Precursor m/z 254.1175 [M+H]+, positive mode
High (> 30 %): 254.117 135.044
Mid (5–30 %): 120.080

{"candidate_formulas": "C16H15NO2 (-0.2 ppm), C11H18F3NS (-3.9 ppm), C10H21Cl2N3 (-4.1 ppm), C13H16FNO3 (-4.7 ppm), C11H15F4NO (+4.9 ppm); 11 CHNOPSFCl formulas within 5 ppm", "formula": "C16H15NO2", "smiles": "Cc1ccc(C2=NC(c3ccccc3)CO2)c(O)c1", "instrument": "Orbitrap ID-X", "collision_energy": "NCE 20%"}
